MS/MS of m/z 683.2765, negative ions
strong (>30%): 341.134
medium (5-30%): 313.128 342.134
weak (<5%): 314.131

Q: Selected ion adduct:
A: [2M-H]-
Q: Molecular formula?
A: C14H17F3N6O
Q: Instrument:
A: Bruker timsTOF Pro 2
Q: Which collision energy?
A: 20/40/60 eV combined
Q: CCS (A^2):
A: 226.6
